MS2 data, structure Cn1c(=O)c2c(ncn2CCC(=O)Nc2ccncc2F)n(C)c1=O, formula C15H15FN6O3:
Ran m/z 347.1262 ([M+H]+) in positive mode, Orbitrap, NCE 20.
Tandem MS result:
strong (>30%): 235.0828 [C10H11N4O3+]
medium (5-30%): 347.1265 [C15H16FN6O3+] 167.0617 [C8H8FN2O+] 113.0510 [C5H6FN2+]
weak (<5%): 152.0819
